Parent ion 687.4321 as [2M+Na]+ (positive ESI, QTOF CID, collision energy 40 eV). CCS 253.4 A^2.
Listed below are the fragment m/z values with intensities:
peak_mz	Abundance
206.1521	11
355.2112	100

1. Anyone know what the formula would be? C18H28N4O2
2. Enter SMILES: C1CC(C2CC(C)CCC2O)N(C(=O)NCCc2cnccn2)C1
3. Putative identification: 2-(2-hydroxy-5-methylcyclohexyl)-N-[2-(pyrazin-2-yl)ethyl]pyrrolidine-1-carboxamide
